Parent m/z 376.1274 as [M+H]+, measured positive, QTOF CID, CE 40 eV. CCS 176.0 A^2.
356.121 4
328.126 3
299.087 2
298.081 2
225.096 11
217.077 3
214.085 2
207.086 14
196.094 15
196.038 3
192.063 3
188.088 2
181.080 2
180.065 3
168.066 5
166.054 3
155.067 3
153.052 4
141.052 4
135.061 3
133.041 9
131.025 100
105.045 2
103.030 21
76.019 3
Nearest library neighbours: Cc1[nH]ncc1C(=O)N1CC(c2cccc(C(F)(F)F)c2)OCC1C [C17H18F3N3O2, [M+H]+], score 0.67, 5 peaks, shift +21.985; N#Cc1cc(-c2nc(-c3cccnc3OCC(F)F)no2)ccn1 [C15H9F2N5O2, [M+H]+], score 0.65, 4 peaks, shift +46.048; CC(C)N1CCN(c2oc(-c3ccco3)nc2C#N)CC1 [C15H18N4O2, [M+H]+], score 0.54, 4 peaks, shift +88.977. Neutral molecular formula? C19H16F3N3O2. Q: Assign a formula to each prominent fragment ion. 356.121 C19H16F2N3O2+, 225.096 C12H13F2NO+, 131.025 C7H3N2O+. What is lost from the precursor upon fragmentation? FH (hydrogen fluoride) to 356.121. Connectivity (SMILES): CC1COC(c2cccc(C(F)(F)F)c2)CN1C(=O)c1cnccc1C#N.
